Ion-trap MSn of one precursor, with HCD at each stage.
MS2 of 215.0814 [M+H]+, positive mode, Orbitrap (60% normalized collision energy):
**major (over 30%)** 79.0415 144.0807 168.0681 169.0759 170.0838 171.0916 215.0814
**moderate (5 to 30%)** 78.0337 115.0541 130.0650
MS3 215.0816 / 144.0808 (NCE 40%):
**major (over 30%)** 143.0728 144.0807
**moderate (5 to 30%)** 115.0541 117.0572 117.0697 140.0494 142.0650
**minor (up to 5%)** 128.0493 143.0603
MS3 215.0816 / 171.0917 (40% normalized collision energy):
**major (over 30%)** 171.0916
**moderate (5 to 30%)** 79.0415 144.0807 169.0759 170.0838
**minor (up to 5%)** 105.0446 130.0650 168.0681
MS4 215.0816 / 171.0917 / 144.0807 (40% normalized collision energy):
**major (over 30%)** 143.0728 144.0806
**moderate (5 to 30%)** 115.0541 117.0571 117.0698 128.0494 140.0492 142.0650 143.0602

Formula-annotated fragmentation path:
C12H11N2O2+, minus CO2 gives C11H11N2+, minus CHN gives C10H10N+
{"formula": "C12H10N2O2", "smiles": "O=C(O)c1cccc(Nc2ccncc2)c1", "name": "3-[(pyridin-4-yl)amino]benzoic acid"}
